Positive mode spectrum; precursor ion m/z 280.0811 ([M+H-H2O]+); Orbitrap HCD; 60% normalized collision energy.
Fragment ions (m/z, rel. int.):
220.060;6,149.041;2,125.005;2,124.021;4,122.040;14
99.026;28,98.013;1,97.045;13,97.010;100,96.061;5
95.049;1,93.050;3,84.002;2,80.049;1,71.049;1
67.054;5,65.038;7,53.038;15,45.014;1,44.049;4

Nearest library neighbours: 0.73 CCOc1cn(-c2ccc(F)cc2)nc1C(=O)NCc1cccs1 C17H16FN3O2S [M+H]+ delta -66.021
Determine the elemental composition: C12H16BNO5S
Name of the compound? Vaborbactam
Annotated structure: O=C(O)CC1CCC(NC(=O)Cc2cccs2)B(O)O1
